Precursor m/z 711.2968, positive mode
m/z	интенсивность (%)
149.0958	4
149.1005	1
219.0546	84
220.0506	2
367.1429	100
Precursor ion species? [2M+Na]+. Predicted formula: C19H21FN2O3. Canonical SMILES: COc1ccccc1C(C)(C)NC(=O)c1cc(NC(C)=O)ccc1F. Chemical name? 5-acetamido-2-fluoro-N-[2-(2-methoxyphenyl)propan-2-yl]benzamide. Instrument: Bruker timsTOF Pro 2. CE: 60 eV. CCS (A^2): 250.4.
